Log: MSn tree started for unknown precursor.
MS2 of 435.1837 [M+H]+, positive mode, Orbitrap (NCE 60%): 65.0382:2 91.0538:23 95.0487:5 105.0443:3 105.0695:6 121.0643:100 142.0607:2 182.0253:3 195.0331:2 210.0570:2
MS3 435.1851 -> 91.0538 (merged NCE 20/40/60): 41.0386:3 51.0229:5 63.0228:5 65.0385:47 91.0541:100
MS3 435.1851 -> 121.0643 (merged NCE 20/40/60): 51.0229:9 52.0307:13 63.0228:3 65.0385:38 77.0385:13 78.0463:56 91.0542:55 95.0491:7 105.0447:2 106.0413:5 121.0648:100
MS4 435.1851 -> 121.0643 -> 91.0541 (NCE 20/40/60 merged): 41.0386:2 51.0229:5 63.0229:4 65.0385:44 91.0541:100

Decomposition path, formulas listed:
C24H27N4O2S+ -(C17H20N4O2S)-> C7H7+
C24H27N4O2S+ -(C16H18N4OS)-> C8H9O+ -(CH2O)-> C7H7+
Question: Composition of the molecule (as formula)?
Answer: C24H26N4O2S
Question: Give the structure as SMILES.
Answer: CCn1nc(C)c2nc(SCc3cccc(OC)c3)n(CCc3ccccc3)c(=O)c21
